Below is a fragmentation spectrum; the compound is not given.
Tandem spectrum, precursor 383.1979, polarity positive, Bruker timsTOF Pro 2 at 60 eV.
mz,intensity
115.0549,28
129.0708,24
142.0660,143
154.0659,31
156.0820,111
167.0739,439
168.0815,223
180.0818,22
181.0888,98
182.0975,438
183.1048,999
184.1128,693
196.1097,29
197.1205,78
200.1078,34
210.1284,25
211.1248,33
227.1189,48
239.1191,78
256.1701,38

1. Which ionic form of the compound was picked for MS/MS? [M+H]+
2. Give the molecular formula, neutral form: C22H26N2O4
3. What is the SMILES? Cc1ccc2nc(C3CC3)cc(C(=O)N(CCC(=O)O)CC3CCCO3)c2c1
